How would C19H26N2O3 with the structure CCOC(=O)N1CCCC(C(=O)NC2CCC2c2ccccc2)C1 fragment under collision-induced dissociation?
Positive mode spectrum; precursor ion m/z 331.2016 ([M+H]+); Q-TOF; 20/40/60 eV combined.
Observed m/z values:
picco 84.081: 51; picco 91.054: 33; picco 112.076: 12; picco 112.112: 3; picco 115.054: 4; picco 116.062: 7
picco 128.070: 12; picco 129.071: 7; picco 131.086: 52; picco 146.060: 3; picco 155.082: 3; picco 156.102: 10
picco 184.098: 4; picco 257.165: 3; picco 285.160: 100; picco 331.202: 19
